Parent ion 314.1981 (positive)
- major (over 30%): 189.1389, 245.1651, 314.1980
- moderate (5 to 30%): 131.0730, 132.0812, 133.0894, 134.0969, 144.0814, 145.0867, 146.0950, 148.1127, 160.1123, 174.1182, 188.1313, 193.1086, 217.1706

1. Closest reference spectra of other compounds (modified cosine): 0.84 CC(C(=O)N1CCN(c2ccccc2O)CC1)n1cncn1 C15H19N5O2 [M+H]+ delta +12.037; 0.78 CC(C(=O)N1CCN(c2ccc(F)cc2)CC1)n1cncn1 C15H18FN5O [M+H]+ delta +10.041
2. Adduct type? [M+H]+
3. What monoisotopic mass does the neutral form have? 313.1903
4. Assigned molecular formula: C17H23N5O
5. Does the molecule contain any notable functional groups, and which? amide; aniline nitrogen; benzene ring; piperazine
6. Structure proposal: Cc1ccc(C)c(N2CCN(C(=O)C(C)n3cncn3)CC2)c1
7. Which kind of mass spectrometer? Bruker timsTOF Pro 2
8. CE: 20/40/60 eV combined
9. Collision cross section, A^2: 173.2
